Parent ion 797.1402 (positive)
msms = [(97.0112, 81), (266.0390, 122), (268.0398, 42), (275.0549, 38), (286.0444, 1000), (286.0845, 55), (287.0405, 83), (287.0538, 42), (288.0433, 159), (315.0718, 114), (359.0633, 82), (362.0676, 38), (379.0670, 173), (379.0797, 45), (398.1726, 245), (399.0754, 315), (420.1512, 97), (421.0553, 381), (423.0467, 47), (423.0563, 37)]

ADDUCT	[2M+H]+
NEUTRAL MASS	398.0667
FORMULA	C18H17ClF2N2O2S
GROUPS	amide; benzene ring; thiophene; aryl chloride
SMILES	CC(F)(F)C1(C(=O)Nc2ccc(Cl)c(C(=O)NCc3cccs3)c2)CC1
INSTRUMENT	Bruker timsTOF Pro 2
COLLISION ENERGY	40 eV
CCS	267.4
